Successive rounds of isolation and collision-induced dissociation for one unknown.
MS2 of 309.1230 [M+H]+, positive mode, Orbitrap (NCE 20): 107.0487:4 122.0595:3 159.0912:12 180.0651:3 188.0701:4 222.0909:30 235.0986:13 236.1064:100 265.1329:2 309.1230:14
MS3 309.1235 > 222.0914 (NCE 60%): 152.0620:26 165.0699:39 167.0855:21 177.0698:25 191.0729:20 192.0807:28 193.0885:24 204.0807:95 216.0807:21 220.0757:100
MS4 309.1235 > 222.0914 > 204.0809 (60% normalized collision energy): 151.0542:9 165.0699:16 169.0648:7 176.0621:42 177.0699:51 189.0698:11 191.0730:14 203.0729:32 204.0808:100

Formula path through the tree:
C18H17N2O3+ -(C3H5NO2)-> C15H12NO+ -(H2O)-> C15H10N+
Question: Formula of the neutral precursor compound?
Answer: C18H16N2O3
Question: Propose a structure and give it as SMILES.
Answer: O=C(O)C1Cc2c([nH]c3ccccc23)C(c2ccc(O)cc2)N1
